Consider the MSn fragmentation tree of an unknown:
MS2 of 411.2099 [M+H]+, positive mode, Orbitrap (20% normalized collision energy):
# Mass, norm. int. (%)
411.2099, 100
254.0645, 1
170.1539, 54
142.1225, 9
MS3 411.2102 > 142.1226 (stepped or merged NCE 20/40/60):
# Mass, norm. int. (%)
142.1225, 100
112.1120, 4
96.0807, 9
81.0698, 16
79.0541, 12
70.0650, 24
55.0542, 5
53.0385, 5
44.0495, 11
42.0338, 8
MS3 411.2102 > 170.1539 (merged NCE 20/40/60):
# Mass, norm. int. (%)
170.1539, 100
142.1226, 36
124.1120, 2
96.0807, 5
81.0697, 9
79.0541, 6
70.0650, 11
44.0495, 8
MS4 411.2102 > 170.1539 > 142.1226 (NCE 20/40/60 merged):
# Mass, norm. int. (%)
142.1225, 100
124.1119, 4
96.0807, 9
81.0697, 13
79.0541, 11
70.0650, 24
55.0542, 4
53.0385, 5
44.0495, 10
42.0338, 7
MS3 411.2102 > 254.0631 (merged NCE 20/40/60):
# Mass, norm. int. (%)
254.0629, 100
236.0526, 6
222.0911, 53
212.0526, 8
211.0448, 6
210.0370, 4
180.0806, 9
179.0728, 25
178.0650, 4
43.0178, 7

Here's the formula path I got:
C24H31N2O2S+ -(C16H15NOS)-> C8H16NO+
C24H31N2O2S+ -(C14H11NOS)-> C10H20NO+ -(C2H4)-> C8H16NO+
C24H31N2O2S+ -(C9H19NO)-> C15H12NOS+
Empirical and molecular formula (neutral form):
C24H30N2O2S
Compound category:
Organoheterocyclic compounds > Benzothiazines > Phenothiazines
2D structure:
CC(=O)c1ccc2c(c1)N(CCCN1CCC(CCO)CC1)c1ccccc1S2
Compound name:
Piperacetazine
